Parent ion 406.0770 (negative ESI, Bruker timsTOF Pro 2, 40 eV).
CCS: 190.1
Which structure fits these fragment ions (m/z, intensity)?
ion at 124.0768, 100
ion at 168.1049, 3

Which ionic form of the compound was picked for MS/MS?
[M-H]-
Which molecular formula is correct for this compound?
C18H22BrN3O3
Enter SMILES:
Cc1cc(Br)ccc1NC(=O)CN(C)C(=O)c1cc(C(C)(C)C)on1
